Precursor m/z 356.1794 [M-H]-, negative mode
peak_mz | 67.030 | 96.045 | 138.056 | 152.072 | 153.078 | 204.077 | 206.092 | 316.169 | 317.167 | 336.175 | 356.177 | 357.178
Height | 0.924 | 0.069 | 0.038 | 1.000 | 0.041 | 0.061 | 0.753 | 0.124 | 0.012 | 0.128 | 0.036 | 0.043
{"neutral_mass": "357.1864", "formula": "C17H25F2N3O3", "fragments": "336.175 C17H23FN3O3-; 316.169 C17H22N3O3-; 206.092 C10H12N3O2-; 138.056 C7H8NO2-; 96.045 C5H6NO-; 67.030 C3H3N2-", "smiles": "CC(F)(F)C1(C(=O)NC2CC(Cn3ccnc3)CC2O)CCOCC1", "instrument": "Bruker timsTOF Pro 2", "collision_energy": "40 eV", "ccs": "183.0"}
